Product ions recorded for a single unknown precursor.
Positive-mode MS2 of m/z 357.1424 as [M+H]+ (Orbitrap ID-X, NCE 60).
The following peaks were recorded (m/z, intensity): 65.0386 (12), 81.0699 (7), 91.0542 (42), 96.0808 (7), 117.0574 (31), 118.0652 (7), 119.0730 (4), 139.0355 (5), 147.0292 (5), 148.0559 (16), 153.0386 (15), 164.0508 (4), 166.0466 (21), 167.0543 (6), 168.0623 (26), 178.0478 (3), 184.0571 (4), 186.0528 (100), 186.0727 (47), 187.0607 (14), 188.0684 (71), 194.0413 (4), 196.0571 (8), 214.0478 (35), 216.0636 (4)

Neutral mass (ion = [M+H]+): 357.1424 - 1.0073 = 356.1351 Da.
Only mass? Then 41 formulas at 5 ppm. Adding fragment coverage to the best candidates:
C12H25FN4O3S2 -0.2 ppm, 83%
C10H19F3N8OS -1.0 ppm, 82%
C17H19F3N2O3 +1.0 ppm, 100%
C11H20F3N6O2P +3.9 ppm, 82%
The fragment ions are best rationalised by C17H19F3N2O3 (delta +1.0 ppm, RDBE 8).
How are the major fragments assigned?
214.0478 C10H7F3NO+, loss of C7H13NO2
188.0684 C9H9F3N+, loss of C8H11NO3
186.0528 C9H7F3N+, loss of C8H13NO3
117.0574 C8H7N+, loss of C9H13F3NO3
91.0542 C7H7+, loss of C10H13F3N2O3
Rough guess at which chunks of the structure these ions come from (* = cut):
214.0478 *C(=O)c1cc(C2CC2)nc(C(F)(F)F)c1
188.0684 *c1cc(C2CC2)nc(C(F)(F)F)c1
186.0528 *c1cc(C2CC2)nc(C(F)(F)F)c1
117.0574 *c1cc(*)nc(C2CC2)c1
The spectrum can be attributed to 2-{1-[2-cyclopropyl-6-(trifluoromethyl)pyridine-4-carbonyl]piperidin-3-yl}acetic acid, C17H19F3N2O3, O=C(O)CC1CCCN(C(=O)c2cc(C3CC3)nc(C(F)(F)F)c2)C1.
